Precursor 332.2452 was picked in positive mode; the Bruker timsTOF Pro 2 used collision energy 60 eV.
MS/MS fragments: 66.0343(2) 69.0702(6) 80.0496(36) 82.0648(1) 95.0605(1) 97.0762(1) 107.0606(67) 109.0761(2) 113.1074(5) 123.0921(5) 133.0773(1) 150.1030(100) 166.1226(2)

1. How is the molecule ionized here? [M+H]+
2. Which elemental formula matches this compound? C18H29N5O
3. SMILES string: Cc1cnc(C)c(NCCN2CCN(C(=O)C3CCCC3)CC2)n1
